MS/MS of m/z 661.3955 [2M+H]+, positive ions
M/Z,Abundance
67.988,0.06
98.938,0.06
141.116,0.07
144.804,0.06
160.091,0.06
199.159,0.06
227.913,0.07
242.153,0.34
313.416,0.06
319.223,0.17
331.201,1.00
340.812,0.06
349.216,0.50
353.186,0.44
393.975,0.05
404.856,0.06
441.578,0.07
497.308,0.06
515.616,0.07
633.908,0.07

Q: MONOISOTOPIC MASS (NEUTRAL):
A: 330.1943
Q: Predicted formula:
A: C19H26N2O3
Q: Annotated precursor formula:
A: C38H53N4O6+
Q: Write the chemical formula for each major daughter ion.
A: 331.201 C19H27N2O3+; 242.153 C16H20NO+; 67.988 C3O2+
Q: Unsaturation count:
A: 8
Q: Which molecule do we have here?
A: 2-{[1-(2,3-dihydro-1H-indene-5-carbonyl)azepan-4-yl](methyl)amino}acetic acid
Q: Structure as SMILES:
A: CN(CC(=O)O)C1CCCN(C(=O)c2ccc3c(c2)CCC3)CC1
Q: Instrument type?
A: Bruker timsTOF Pro 2
Q: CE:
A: 40 eV
Q: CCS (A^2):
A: 244.6
